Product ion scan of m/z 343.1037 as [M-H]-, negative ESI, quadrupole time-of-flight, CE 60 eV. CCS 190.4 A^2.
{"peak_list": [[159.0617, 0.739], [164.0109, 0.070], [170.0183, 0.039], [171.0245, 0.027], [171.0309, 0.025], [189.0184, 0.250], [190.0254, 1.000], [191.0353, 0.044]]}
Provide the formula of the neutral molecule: C17H17FN4OS. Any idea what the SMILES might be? c1cc(-c2cc(C(=O)NCc3nnc(C)n3C)sc2C)ccc1F.
